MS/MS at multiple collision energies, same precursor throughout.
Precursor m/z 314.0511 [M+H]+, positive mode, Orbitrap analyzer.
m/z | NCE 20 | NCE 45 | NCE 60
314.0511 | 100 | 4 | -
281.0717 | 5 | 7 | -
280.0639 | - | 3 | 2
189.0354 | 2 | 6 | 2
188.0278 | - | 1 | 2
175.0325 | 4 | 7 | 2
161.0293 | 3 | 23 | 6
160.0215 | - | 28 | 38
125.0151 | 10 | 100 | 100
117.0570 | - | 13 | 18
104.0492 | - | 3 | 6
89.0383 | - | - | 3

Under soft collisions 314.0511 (C16H13ClN3S+) leads; under hard collisions 125.0151 (C7H6Cl+) leads.
fragments: 125.0151 C7H6Cl+
formula: C16H12ClN3S
smiles: c1cc(-c2ccccn2)nnc1SCc1ccc(Cl)cc1
